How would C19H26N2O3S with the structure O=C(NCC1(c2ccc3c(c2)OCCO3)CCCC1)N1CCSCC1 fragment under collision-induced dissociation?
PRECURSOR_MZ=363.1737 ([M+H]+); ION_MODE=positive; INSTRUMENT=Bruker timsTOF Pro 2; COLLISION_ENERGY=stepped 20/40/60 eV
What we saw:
**faint (<5%)** 81.071 [C6H9+],121.065 [C8H9O+],123.045 [C7H7O2+],147.059 [C5H11N2OS+],217.123 [C14H17O2+]
**moderate (5-30%)** 76.022 [C2H6NS+],130.033 [C5H8NOS+],260.129 [C15H18NO3+],363.174 [C19H27N2O3S+]
**intense (>30%)** 104.054 [C4H10NS+],149.060 [C9H9O2+]
